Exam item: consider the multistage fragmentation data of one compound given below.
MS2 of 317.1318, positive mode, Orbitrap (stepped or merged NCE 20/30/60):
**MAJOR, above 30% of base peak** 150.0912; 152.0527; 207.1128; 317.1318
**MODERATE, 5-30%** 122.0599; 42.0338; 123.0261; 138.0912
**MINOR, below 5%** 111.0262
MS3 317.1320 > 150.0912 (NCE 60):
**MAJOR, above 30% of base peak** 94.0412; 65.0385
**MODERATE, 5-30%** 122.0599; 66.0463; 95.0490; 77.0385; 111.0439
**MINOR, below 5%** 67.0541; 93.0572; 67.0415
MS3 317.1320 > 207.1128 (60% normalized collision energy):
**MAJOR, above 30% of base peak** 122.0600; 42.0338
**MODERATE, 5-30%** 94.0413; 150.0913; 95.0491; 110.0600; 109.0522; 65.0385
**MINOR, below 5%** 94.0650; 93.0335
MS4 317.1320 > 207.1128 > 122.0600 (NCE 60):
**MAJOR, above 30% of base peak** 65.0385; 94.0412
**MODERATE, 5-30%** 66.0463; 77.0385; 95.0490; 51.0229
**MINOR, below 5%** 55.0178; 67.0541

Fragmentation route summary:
C17H21N2O2S+ -(C8H9NOS)-> C9H12NO+
C17H21N2O2S+ -(C6H6S)-> C11H15N2O2+ -(C4H7NO)-> C7H8NO+
adduct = [M+H]+
formula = C17H20N2O2S
smiles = CCOc1ccc(NC(=O)CN2CCc3sccc3C2)cc1
name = N-(4-ethoxyphenyl)-2-{4H,5H,6H,7H-thieno[3,2-c]pyridin-5-yl}acetamide
